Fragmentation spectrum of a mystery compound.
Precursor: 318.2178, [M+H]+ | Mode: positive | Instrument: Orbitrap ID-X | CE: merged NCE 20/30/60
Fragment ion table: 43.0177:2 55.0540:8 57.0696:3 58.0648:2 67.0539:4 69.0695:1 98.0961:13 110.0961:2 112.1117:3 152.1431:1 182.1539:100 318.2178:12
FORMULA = C18H27N3O2
SMILES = c1nc(OCC2CCN(CC3CCOC3)CC2)cc(C2CC2)n1
